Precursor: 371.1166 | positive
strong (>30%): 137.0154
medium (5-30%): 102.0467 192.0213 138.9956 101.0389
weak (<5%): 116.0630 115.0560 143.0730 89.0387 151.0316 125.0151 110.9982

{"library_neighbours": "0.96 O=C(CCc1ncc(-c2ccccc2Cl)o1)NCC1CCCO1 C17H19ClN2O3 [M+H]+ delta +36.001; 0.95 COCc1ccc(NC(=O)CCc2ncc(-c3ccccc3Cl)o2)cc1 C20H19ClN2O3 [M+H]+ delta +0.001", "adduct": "[M+H]+", "neutral_mass": "370.1084", "formula": "C20H19ClN2O3", "fragments": "192.0213 C10H7ClNO+, 102.0467 C8H6+, 101.0389 C8H5+", "name": "3-[5-(4-chlorophenyl)-1,3-oxazol-2-yl]-N-[4-(methoxymethyl)phenyl]propanamide", "smiles": "c1(NC(=O)CCc2ncc(-c3ccc(Cl)cc3)o2)ccc(COC)cc1", "instrument": "Bruker timsTOF Pro 2", "collision_energy": "60 eV", "ccs": "198.5"}
